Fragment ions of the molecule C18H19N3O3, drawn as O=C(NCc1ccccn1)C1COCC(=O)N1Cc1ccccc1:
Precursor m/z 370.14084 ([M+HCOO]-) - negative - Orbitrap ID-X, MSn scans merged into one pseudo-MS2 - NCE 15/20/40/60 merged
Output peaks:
ProductMz: 44.99763; 132.08187; 133.04074; 164.07155; 165.06688; 176.07159; 190.08725; 324.13514
rel_int: 28; 72; 16; 7; 10; 7; 10; 100
